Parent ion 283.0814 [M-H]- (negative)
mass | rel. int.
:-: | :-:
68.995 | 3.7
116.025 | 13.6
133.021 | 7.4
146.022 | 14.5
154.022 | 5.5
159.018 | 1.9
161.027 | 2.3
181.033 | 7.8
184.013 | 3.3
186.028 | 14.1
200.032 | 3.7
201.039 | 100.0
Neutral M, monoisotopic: 284.0885
So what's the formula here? C12H11F3N4O
Annotate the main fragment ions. 201.039 C7H4F3N4-, 186.028 C7H3F3N3-, 184.013 C7HF3N3-, 181.033 C7H3F2N4-, 116.025 C6H2N3-, 68.995 CF3-
Suggested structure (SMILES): CC1CC1C(=O)Nc1n[nH]c2nc(C(F)(F)F)ccc12
Instrument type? Orbitrap ID-X
CE: NCE 60%
